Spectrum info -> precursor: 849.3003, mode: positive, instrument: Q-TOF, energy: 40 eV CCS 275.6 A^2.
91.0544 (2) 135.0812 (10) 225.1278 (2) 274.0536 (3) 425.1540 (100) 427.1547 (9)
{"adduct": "[2M+H]+", "formula": "C23H24N2O4S", "precursor_ion": "C46H49N4O8S2+", "fragments": "135.0812 C9H11O+", "smiles": "COc1ccccc1CCNC(=O)c1cccc(S(=O)(=O)NCc2ccccc2)c1"}
